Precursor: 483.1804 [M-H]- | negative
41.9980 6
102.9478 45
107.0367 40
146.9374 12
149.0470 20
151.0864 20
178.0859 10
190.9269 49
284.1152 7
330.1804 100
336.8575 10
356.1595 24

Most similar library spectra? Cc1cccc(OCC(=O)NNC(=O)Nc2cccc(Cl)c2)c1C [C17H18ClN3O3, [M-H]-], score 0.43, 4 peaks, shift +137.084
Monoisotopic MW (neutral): 484.1877
Which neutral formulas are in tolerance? C23H37Cl2F2O2P (+0.1 ppm), C25H29ClN4O4 (-0.1 ppm), C12H29F4N10O2PS (+1.5 ppm), C22H30ClFN4O5 (-2.5 ppm), C17H34FN6O3PS2 (+4.4 ppm); 154 CHNOPSFCl formulas within 5 ppm
What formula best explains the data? C25H29ClN4O4
What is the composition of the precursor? C25H28ClN4O4-
What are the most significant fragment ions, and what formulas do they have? 41.9980 CNO-
Diagnostic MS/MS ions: 41.9980 = cyanate
Can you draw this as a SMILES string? CCOc1ccc(NC(=O)CC2C(=O)NC3CCCCC3N2C(=O)Nc2cccc(Cl)c2)cc1
Instrument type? Orbitrap ID-X
CE: NCE 15/20/60 merged
